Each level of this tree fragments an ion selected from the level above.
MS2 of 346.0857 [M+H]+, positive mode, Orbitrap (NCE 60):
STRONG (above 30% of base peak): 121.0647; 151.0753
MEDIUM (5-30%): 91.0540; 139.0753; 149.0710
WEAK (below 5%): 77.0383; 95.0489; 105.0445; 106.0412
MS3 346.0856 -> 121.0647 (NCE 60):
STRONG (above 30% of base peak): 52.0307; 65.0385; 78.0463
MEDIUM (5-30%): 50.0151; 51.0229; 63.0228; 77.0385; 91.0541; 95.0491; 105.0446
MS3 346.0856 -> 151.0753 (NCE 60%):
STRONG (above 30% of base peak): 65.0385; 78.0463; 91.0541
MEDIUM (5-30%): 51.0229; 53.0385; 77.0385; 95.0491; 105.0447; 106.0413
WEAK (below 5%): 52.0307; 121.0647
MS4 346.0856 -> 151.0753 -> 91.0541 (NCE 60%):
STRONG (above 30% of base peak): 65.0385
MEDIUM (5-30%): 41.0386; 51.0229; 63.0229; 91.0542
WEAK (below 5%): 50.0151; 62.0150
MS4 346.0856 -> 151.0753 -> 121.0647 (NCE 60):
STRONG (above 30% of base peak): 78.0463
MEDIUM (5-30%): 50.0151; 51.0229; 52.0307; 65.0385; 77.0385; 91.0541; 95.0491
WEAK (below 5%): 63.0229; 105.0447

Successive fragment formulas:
C16H16N3O4S+ -(C8H7N3O3S)-> C8H9O+
C16H16N3O4S+ -(C7H5N3O2S)-> C9H11O2+ -(C2H4O2)-> C7H7+
C16H16N3O4S+ -(C7H5N3O2S)-> C9H11O2+ -(CH2O)-> C8H9O+
Q: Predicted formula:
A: C16H15N3O4S
Q: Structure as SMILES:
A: O(C)c1ccc(CNc2ncnc3c(C(=O)O)csc23)c(OC)c1
